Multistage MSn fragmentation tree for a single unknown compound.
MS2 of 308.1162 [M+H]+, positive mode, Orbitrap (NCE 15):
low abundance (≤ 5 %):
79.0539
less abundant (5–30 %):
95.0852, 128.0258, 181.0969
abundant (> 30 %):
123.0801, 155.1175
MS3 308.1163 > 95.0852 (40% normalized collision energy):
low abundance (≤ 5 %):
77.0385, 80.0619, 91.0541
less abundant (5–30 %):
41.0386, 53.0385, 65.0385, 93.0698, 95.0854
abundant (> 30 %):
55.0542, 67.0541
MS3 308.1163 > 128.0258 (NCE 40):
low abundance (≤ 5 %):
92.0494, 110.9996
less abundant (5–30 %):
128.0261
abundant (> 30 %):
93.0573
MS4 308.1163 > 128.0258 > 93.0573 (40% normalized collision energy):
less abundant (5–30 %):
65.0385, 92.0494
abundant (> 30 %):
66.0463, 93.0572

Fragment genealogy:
C15H19ClN3O2+ -(C8H8ClN3O2)-> C7H11+
C15H19ClN3O2+ -(C9H12N2O2)-> C6H7ClN+ -(Cl)-> C6H7N+
1. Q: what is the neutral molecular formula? C15H18ClN3O2
2. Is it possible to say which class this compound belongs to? Benzene and substituted derivatives / N-phenylureas
3. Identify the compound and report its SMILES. O=C(NNC(=O)C1C2CCCCC21)Nc1ccc(Cl)cc1
